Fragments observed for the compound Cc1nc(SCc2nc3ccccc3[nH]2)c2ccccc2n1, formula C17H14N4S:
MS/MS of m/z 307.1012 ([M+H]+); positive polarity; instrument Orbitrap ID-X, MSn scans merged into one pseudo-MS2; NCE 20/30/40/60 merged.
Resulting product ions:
>30%	131.0602 307.1011
5-30%	51.0229 77.0385 95.0491 104.0493 177.0480 273.1134
